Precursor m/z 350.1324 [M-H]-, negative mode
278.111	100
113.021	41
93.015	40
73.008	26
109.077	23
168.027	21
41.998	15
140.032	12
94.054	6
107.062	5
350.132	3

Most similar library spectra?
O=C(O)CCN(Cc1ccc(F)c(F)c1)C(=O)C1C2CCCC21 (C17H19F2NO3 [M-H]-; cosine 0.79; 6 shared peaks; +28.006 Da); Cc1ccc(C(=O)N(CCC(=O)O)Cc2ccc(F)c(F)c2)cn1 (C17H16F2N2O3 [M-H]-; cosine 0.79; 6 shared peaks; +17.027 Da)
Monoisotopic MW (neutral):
351.1394
Candidate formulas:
C12H25N5O3S2 (-0.6 ppm), C17H19F2N3O3 (+0.7 ppm), C15H24F2NO4P (-4.1 ppm); 32 CHNOPSFCl formulas within 5 ppm
Proposed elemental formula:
C17H19F2N3O3
Major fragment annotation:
278.111 C14H14F2N3O-; 113.021 C6H3F2-; 93.015 C6H2F-
RDB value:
9
Which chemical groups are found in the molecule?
carboxylic acid, amide, benzene ring, pyrazole, aryl fluoride
Which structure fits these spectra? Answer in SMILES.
Cc1nn(C)c(C)c1C(=O)N(CCC(=O)O)Cc1ccc(F)c(F)c1
Best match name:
3-{N-[(3,4-difluorophenyl)methyl]-1-(1,3,5-trimethyl-1H-pyrazol-4-yl)formamido}propanoic acid
Instrument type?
Orbitrap ID-X, MSn scans merged into one pseudo-MS2
CE:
NCE 20/30/40/60 merged
